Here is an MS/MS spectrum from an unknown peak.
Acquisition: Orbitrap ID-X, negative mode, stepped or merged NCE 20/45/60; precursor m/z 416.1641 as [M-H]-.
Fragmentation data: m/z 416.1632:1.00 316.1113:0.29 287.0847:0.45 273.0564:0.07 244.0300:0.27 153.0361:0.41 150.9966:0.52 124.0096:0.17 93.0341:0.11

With [M-H]- as the ion type, we get M = 416.1641 + 1.0073 = 417.1714.
68 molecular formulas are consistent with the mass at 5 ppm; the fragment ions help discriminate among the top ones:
C15H28N7O3PS +0.4 ppm, 100%
C14H24FN9O3S +1.7 ppm, 100%
C21H27N3O4S -2.0 ppm, 100%
C15H26F3N3O7 -2.2 ppm, 90%
Rather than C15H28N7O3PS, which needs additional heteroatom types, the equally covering C21H27N3O4S is selected (-2.0 ppm, RDBE 10).
Fragment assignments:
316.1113 C16H18N3O2S-, loss of C5H8O2 (Boc group as isobutene + CO2)
287.0847 C15H15N2O2S-, loss of C6H11NO2
244.0300 C12H8N2O2S-, loss of C9H18NO2
153.0361 C6H7N3S-, loss of C15H19O4
150.9966 C6H3N2OS-, loss of C15H23NO3
124.0096 C5H4N2S-, loss of C16H22NO4
93.0341 C6H5O-, loss of C15H21N3O3S
Conclusion: autogramin-2, C21H27N3O4S, c1(NC(=O)c2ccc(OC(C)C)cc2)nc2c(s1)CN(C(=O)OC(C)(C)C)CC2.
